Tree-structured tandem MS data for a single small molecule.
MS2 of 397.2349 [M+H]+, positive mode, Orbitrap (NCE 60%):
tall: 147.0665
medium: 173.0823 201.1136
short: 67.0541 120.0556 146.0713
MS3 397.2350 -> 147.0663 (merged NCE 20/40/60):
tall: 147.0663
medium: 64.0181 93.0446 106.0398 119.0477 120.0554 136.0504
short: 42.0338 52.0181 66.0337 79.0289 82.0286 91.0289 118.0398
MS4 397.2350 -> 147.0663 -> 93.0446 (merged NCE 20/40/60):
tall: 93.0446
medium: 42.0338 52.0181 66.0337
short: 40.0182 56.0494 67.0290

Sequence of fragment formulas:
C21H29N6O2+ -(C14H22N2O2)-> C7H7N4+ -(C2H2N2)-> C5H5N2+
Formula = C21H28N6O2
Smiles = C1CN(CC#CCOC2CCN(c3nccn4nccc34)CC2)CCN1C(C)=O
